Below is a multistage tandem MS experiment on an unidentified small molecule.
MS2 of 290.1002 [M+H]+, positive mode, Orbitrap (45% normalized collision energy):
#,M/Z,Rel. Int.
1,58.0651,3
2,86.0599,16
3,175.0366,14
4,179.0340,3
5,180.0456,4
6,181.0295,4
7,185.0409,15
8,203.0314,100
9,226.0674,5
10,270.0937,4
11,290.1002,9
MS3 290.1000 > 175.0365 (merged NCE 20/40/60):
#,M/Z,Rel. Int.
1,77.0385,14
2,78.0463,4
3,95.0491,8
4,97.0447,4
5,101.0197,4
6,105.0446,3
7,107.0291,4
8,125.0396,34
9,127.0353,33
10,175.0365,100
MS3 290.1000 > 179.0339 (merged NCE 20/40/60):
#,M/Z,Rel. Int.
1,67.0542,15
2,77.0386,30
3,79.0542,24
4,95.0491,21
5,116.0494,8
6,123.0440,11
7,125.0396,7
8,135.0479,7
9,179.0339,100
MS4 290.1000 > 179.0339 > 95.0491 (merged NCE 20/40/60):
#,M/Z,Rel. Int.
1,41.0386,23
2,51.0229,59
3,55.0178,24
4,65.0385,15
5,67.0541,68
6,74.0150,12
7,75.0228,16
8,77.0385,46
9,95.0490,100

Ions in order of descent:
C13H15F3NO3+ -(C5H9NO2)-> C8H6F3O+
FORMULA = C13H14F3NO3
SMILES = O=C(O)c1ccc(CN2CCOCC2)c(C(F)(F)F)c1
